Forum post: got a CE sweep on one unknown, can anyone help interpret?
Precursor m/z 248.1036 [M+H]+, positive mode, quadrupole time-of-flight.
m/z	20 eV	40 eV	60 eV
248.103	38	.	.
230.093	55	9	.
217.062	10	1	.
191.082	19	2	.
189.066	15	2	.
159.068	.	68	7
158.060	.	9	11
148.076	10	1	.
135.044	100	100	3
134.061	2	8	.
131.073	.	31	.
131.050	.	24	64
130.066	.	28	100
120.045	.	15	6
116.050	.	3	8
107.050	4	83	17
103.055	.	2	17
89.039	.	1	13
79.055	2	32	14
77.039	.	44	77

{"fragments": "230.093 C12H12N3O2+, 191.082 C10H11N2O2+, 189.066 C10H9N2O2+, 158.060 C10H8NO+, 107.050 C7H7O+, 89.039 C7H5+, 79.055 C6H7+, 77.039 C6H5+", "formula": "C12H13N3O3", "smiles": "C(=O)(Cc1noc(-c2cccc(O)c2C)n1)NC", "name": "2-[5-(3-hydroxy-2-methylphenyl)-1,2,4-oxadiazol-3-yl]-N-methylacetamide"}
